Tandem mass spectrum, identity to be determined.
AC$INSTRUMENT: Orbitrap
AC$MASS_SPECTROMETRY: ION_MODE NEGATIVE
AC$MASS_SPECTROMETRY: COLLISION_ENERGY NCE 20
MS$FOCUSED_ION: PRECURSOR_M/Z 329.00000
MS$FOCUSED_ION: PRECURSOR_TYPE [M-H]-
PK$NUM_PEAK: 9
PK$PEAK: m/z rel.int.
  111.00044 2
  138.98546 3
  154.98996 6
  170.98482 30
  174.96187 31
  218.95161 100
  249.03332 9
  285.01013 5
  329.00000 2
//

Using [M-H]-, the arithmetic 329.00000 + 1.0073 gives 330.0073 Da for M.
formula_candidates=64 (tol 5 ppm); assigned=C12H11ClN2O5S; error=-1.3 ppm; rdbe=8
Going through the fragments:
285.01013 C11H10ClN2O3S-, loss of carbon dioxide (CO2)
249.03332 C11H9N2O3S-, loss of CHClO2
218.95161 C7H4ClO4S-, loss of C5H6N2O
174.96187 C6H4ClO2S-, loss of C6H6N2O3
154.98996 C7H4ClO2-, loss of C5H6N2O3S
138.98546 C6H3O2S-, loss of C6H7ClN2O3
Substructures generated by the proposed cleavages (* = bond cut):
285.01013 *c1ccc(S(=O)(=O)Nc2cnoc2CC)cc1Cl
249.03332 *c1ccc(S(=O)(=O)Nc2cnoc2CC)cc1*
218.95161 *S(=O)(=O)c1ccc(C(=O)O)c(Cl)c1
174.96187 *c1ccc(S(*)(=O)=O)cc1Cl
We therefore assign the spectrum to CCc1oncc1NS(=O)(=O)c1ccc(C(=O)O)c(Cl)c1, a compound of formula C12H11ClN2O5S.
